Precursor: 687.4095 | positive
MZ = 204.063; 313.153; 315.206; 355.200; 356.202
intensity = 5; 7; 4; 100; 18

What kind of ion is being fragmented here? [2M+Na]+. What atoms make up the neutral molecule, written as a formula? C19H28N2O3. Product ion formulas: 355.200 C19H28N2NaO3+; 315.206 C19H27N2O2+; 313.153 C16H22N2NaO3+. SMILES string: CC(C)Oc1ccc(C(=O)N2CCCC2C2CCCCC2O)nc1. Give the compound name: 2-{1-[5-(propan-2-yloxy)pyridine-2-carbonyl]pyrrolidin-2-yl}cyclohexan-1-ol. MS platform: Bruker timsTOF Pro 2. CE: 60 eV. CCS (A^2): 274.5.
